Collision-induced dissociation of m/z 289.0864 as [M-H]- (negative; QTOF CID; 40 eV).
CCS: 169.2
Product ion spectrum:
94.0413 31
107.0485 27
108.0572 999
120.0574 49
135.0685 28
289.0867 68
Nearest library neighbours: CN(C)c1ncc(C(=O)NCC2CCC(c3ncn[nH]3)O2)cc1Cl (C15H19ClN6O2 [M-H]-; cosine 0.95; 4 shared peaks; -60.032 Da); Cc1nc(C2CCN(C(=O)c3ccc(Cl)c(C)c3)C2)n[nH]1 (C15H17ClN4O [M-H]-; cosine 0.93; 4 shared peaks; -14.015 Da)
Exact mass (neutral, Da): 290.0934
What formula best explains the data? C14H15ClN4O
What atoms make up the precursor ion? C14H14ClN4O-
Determine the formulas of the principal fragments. 120.0574 C6H6N3-, 108.0572 C5H6N3-, 94.0413 C4H4N3-
SMILES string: Cc1cc(Cl)cc(C(=O)N2CCC(c3nnc[nH]3)C2)c1
